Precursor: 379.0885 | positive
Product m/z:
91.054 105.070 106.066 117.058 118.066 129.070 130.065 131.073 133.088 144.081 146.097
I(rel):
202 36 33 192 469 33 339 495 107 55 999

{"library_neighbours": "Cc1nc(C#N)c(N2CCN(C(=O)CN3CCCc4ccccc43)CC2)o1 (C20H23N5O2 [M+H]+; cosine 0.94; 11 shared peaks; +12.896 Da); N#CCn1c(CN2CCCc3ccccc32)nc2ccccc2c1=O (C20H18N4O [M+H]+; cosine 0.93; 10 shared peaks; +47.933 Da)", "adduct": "[M+H]+", "neutral_mass": "378.0805", "formula": "C18H19ClN2O3S", "fragments": "146.097 C10H12N+; 131.073 C9H9N+; 118.066 C8H8N+", "smiles": "CS(=O)(=O)c1ccc(Cl)c(NC(=O)CN2CCCc3ccccc32)c1", "instrument": "Bruker timsTOF Pro 2", "collision_energy": "60 eV", "ccs": "187.9"}
